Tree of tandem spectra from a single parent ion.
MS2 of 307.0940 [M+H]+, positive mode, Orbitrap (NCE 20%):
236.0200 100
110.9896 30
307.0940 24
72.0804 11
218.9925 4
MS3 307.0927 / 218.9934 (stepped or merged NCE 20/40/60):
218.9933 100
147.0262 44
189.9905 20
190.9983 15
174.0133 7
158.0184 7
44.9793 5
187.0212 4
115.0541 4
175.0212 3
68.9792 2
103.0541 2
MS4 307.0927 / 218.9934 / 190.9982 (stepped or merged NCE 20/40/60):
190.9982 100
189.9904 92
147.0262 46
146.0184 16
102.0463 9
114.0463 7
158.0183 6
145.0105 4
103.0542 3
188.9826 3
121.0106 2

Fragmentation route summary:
C15H19N2OS2+, minus C4H12N2 gives C11H7OS2+, minus CO gives C10H7S2+
formula: C15H18N2OS2
smiles: c1cc(C(CNC(=O)c2cccs2)N2CCCC2)cs1
